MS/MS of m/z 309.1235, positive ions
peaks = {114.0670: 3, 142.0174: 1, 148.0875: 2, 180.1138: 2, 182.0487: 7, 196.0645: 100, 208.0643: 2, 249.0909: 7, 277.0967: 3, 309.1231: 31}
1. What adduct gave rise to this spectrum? [M+H]+
2. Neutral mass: 308.1152
3. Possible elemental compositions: C13H17ClN6O (+3.2 ppm), C13H16F4N2O2 (+4.7 ppm), C13H25ClN2S2 (+4.7 ppm), C18H16F4 (-8.4 ppm), C13H22F2N2S2 (-9.8 ppm); 45 CHNOPSFCl formulas within 10 ppm
4. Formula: C13H17ClN6O
5. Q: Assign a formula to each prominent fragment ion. 196.0645 C9H11ClN3+, 182.0487 C8H9ClN3+, 114.0670 C4H8N3O+
6. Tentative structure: COCc1n[nH]c(C2CCCCN2c2ncc(Cl)cn2)n1
7. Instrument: Bruker timsTOF Pro 2
8. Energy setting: 20 eV
9. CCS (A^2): 170.1
